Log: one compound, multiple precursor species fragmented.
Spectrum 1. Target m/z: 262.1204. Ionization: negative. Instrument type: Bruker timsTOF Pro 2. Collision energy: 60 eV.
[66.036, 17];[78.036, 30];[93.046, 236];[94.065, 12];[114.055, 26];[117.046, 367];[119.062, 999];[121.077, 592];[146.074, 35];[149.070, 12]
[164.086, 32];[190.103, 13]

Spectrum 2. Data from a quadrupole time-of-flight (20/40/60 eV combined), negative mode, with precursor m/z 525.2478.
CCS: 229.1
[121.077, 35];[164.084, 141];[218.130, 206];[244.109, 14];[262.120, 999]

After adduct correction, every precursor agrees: 263.1277 from 262.1204 as [M-H]-; 263.1275 from 525.2478 as [2M-H]-.
Q: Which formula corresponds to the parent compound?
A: C13H17N3O3
Q: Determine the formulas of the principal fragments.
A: from the [M-H]- precursor, 146.074 C8H8N3-, 121.077 C7H9N2-, 119.062 C7H7N2-, 117.046 C7H5N2-, 93.046 C5H5N2-
Q: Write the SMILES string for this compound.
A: O=C(O)C1CCN(C(=O)c2n[nH]c3c2CCCC3)C1
Q: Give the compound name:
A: 1-(4,5,6,7-tetrahydro-1H-indazole-3-carbonyl)pyrrolidine-3-carboxylic acid
